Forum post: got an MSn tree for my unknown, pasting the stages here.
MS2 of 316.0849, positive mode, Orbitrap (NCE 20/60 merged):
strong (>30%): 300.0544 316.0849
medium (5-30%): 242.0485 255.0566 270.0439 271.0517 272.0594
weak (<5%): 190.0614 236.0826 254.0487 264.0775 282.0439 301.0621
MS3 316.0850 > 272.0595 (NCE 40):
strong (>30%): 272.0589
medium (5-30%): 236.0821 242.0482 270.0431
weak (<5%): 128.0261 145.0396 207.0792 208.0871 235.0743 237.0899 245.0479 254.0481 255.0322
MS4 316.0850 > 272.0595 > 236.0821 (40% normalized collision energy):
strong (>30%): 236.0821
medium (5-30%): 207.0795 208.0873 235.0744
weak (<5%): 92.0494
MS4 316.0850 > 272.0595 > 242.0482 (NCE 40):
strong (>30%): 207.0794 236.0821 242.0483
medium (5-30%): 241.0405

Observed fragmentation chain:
C16H15ClN3O2+ -(C2H4O)-> C14H11ClN3O+ -(ClH)-> C14H10N3O+
C16H15ClN3O2+ -(C2H4O)-> C14H11ClN3O+ -(CH2O)-> C13H9ClN3+
ADDUCT: [M+H]+
FORMULA: C16H14ClN3O2
NAME: Tyrphostin
SMILES: COc1cc2ncnc(Nc3cccc(Cl)c3)c2cc1OC
